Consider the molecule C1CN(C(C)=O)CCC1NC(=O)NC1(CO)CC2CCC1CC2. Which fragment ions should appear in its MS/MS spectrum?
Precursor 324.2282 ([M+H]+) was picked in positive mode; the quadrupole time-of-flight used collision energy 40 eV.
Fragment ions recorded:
strong (>30%): 84.0812 121.1021 126.0924 127.0875 143.1190 169.0980
medium (5-30%): 77.0388 79.0546 93.0705 95.0865 139.1126
weak (<5%): 67.0549 72.0450 91.0547 97.0658 101.1072
